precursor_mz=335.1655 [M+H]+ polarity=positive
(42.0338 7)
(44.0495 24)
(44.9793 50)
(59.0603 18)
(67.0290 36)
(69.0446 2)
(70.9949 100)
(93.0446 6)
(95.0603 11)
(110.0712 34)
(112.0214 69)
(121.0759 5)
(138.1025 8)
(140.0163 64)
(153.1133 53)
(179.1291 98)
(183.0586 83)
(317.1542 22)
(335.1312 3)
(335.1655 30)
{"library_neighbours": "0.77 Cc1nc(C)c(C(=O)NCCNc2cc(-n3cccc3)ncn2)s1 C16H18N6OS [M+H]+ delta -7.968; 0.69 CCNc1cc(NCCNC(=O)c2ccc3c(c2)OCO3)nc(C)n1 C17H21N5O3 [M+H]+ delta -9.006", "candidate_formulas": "C15H22N6OS (+1.9 ppm), C13H24FN4O3P (+3.6 ppm), C14H23F5O3 (+4.5 ppm); 22 CHNOPSFCl formulas within 5 ppm", "formula": "C15H22N6OS", "groups": "amide, thiazole, pyrimidine", "smiles": "CCNc1cc(NCCNC(=O)c2sc(C)nc2C)nc(C)n1", "instrument": "Orbitrap ID-X, MSn scans merged into one pseudo-MS2", "collision_energy": "stepped or merged NCE 20/40/45/60"}
